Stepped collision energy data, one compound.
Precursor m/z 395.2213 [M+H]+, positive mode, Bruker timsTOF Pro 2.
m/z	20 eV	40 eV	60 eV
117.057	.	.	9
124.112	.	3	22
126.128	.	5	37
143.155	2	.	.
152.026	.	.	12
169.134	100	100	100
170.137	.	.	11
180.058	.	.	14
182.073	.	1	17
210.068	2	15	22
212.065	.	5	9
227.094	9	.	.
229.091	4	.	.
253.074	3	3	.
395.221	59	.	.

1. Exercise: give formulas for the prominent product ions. 210.068 C11H13ClNO+, 182.073 C10H13ClN+, 180.058 C10H11ClN+, 169.134 C9H17N2O+, 152.026 C8H7ClN+, 126.128 C8H16N+, 124.112 C8H14N+
2. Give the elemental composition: C20H31ClN4O2
3. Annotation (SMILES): CN1CCCCC(CNC(=O)NCc2cc(Cl)ccc2N2CCOCC2)C1
